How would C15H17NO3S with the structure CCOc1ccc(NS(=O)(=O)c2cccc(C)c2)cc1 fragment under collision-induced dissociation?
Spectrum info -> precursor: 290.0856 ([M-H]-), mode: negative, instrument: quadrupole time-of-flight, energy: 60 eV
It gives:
dominant, > 30 %:
63.963 [O2S-]; 91.056 [C7H7-]; 107.050 [C7H7O-]; 155.017 [C7H7O2S-]
CCS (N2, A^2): 171.6
